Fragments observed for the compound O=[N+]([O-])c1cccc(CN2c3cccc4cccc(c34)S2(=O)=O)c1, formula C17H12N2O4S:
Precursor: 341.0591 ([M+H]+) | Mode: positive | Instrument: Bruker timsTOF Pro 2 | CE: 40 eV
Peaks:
S over 30%: [90.046 [C7H6+]; 136.040 [C7H6NO2+]]
M 5 to 30%: [89.039 [C7H5+]]
W up to 5%: [78.046 [C6H6+]; 205.019 [C10H7NO2S+]; 230.096 [C17H12N+]; 231.104 [C17H13N+]]
Collision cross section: 172.5
